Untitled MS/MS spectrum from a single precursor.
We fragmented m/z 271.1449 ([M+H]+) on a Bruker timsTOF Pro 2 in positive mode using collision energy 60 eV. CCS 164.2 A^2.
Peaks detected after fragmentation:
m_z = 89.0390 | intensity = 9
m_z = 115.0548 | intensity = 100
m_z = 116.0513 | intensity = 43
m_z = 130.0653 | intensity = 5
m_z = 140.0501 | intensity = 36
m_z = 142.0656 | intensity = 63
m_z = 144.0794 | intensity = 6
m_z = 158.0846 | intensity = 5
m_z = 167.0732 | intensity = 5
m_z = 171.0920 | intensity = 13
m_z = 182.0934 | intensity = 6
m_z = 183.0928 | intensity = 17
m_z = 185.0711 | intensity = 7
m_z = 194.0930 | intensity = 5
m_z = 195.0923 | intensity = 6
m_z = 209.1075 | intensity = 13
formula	C16H18N2O2
smiles	Cc1cc(N2CC(C)C(C(=O)O)C2)nc2ccccc12
